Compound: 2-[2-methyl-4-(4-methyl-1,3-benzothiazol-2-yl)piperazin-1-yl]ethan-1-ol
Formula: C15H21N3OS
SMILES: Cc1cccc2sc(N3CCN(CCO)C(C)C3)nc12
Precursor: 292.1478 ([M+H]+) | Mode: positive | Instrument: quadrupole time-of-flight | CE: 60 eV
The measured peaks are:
intense (over 30%) at m/z 123.027 / 148.022 / 149.029 / 150.036 / 163.039 / 189.048 / 191.064.
moderate (5 to 30%) at m/z 79.055 / 104.050 / 138.037 / 177.049.
CCS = 170.2
